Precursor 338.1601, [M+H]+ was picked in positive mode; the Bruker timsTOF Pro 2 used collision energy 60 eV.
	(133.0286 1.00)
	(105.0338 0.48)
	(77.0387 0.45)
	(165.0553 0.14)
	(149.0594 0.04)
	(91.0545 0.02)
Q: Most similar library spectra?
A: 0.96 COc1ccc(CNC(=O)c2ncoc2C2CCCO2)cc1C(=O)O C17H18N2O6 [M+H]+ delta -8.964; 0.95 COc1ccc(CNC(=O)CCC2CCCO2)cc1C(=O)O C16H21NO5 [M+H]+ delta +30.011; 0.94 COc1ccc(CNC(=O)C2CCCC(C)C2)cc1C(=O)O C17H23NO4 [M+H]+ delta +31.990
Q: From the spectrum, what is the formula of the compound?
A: C17H23NO6
Q: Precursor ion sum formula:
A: C17H24NO6+
Q: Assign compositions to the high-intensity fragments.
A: 133.0286 C8H5O2+; 105.0338 C7H5O+; 77.0387 C6H5+
Q: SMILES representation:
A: COc1ccc(CNC(=O)C(C)OCC2CCCO2)cc1C(=O)O
